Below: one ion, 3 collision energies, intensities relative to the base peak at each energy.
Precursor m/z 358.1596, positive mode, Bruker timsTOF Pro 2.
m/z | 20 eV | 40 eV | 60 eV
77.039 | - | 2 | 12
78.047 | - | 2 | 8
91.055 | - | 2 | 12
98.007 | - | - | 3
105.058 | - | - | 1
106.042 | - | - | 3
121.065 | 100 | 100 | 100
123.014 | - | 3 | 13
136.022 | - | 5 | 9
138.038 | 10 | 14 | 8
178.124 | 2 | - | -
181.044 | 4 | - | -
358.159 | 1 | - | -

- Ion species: [M+H]+
- Write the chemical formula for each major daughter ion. 138.038 C7H8NS+, 123.014 C6H5NS+, 121.065 C8H9O+, 91.055 C7H7+, 77.039 C6H5+
- Neutral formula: C19H23N3O2S
- Predicted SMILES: C1CC1N(Cc1ccc(OC)cc1)C(=O)NC(c1nccs1)C1CC1
- Annotated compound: 1-cyclopropyl-3-[cyclopropyl(1,3-thiazol-2-yl)methyl]-1-[(4-methoxyphenyl)methyl]urea
